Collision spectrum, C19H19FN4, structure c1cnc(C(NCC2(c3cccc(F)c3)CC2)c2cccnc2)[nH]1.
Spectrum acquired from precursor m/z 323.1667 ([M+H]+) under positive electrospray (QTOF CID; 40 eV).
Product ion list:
#	Mass	Relative [%]
1	109.0459	5
2	117.0456	4
3	131.0612	6
4	149.0771	13
5	157.0642	3
6	158.0721	100
